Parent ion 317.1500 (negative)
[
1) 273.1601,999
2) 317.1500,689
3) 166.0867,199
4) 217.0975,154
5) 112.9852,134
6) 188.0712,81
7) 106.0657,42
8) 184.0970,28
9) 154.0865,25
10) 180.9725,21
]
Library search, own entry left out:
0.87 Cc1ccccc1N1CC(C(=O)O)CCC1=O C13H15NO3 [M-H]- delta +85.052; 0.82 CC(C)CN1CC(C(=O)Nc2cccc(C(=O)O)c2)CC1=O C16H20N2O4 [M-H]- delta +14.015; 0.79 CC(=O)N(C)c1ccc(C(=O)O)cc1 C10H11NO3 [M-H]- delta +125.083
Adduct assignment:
[M-H]-
neutral_monoisotopic_mass:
318.1580
Which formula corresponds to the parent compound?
C17H22N2O4
Main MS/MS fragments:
273.1601 C16H21N2O2-, 217.0975 C12H13N2O2-, 166.0867 C9H12NO2-
Proposed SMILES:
Cc1ccc(NC(=O)C2CC(=O)N(CC(C)C)C2)cc1C(=O)O
MS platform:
Orbitrap ID-X
CE:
NCE 20
